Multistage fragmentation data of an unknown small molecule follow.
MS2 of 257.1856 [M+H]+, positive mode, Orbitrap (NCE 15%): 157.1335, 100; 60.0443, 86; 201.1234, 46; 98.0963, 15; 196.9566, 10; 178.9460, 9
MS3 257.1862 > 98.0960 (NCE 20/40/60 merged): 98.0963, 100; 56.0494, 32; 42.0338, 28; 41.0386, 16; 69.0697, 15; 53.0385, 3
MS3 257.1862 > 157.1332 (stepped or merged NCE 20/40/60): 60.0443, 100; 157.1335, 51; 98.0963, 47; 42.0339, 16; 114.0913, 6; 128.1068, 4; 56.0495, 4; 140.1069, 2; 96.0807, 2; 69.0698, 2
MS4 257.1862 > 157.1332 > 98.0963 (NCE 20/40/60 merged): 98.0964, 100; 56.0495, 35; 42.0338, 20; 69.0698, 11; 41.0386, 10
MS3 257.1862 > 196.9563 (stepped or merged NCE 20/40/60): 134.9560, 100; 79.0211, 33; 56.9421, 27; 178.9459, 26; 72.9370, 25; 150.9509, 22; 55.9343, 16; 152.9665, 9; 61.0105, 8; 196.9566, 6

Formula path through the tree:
C13H25N2O3+ -(C7H13NO3)-> C6H12N+
C13H25N2O3+ -(C5H8O2)-> C8H17N2O+ -(C2H5NO)-> C6H12N+
Which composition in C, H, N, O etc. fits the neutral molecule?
C13H24N2O3
Enter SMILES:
CC(C)(C)OC(=O)N1CCC2(CC1)CC(N)CO2
